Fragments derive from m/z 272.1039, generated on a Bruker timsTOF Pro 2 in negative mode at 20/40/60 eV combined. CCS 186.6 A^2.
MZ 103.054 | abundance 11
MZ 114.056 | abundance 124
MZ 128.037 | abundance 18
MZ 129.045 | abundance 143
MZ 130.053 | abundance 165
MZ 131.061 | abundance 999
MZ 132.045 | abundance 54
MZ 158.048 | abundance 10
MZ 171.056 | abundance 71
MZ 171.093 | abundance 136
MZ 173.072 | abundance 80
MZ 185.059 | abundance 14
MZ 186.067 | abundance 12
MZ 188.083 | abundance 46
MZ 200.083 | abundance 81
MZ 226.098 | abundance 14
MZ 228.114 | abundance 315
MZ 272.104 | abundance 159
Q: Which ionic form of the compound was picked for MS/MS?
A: [M-H]-
Q: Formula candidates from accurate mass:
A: C14H15N3O3 (-0.6 ppm), C9H15F4N3O2 (+4.2 ppm), C8H21Cl2N5O (-4.2 ppm), C11H16FN3O4 (-4.8 ppm), C11H22ClF2NS (-6.5 ppm); 24 CHNOPSFCl formulas within 10 ppm
Q: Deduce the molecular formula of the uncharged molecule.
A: C14H15N3O3
Q: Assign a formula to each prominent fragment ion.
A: 228.114 C13H14N3O-, 200.083 C11H10N3O-, 188.083 C10H10N3O-, 173.072 C10H9N2O-, 171.056 C10H7N2O-, 131.061 C8H7N2-, 129.045 C8H5N2-, 114.056 C5H8NO2-
Q: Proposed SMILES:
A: Cc1ccn2ncc(C(=O)N(CC(=O)O)C3CC3)c2c1
